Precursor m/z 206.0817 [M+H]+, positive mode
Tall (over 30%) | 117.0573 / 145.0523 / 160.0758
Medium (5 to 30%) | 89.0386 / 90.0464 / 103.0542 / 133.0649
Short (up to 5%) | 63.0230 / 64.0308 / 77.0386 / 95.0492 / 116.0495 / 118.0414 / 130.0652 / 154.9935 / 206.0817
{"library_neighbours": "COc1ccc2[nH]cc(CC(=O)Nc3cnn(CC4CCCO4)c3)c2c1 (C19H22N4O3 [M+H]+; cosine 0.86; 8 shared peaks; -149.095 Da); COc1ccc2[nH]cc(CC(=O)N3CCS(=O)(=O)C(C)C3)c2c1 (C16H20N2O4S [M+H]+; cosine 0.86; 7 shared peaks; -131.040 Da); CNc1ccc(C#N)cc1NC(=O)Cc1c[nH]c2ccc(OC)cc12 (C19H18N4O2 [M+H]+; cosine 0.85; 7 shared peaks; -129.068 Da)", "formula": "C11H11NO3", "fragments": "160.0758 C10H10NO+, 145.0523 C9H7NO+, 117.0573 C8H7N+", "rdbe": "7", "class": "Indoles and derivatives / Indolyl carboxylic acids and derivatives", "np_class": "Alkaloids > Tryptophan alkaloids > Simple indole alkaloids", "name": "5-Methoxyindole-3-acetic acid", "smiles": "COc1ccc2[nH]cc(CC(=O)O)c2c1", "reported_from": "Solanum lycopersicum", "instrument": "Orbitrap ID-X, MSn scans merged into one pseudo-MS2", "collision_energy": "NCE 20/30/40/60 merged"}
